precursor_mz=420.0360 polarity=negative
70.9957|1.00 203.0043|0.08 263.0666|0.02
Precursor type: [M-H]-. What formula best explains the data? C15H9F6N5OS. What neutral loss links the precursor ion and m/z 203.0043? C10H7N3OS. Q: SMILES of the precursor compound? Cc1nnsc1C(=O)Nc1ccc(-n2nc(C(F)(F)F)cc2C(F)(F)F)cc1. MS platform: Orbitrap ID-X. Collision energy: NCE 60.
